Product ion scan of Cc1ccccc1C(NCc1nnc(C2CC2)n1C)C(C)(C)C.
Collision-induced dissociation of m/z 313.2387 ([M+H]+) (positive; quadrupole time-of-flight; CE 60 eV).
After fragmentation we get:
strong (>30%): 105.070 124.087
medium (5-30%): 77.039 79.054 82.065 83.060 91.055 103.055 117.070 119.086 136.087
Collision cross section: 177.2
